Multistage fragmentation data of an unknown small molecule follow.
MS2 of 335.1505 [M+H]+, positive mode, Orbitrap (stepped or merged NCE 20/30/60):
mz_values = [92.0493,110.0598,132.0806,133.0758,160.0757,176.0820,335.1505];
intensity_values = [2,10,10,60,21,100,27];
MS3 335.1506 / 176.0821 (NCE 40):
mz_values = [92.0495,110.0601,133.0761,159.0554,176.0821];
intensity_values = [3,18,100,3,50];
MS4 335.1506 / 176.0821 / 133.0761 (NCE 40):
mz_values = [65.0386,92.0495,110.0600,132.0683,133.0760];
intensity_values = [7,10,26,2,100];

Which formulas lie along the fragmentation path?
C19H19N4O2+, minus C10H9NO gives C9H10N3O+, minus CHNO gives C8H9N2+
1. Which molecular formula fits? C19H18N4O2
2. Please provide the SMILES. Cc1ccc2ncc(C(=O)NC(C)c3ccc4c(c3)CC(=O)N4)n2c1
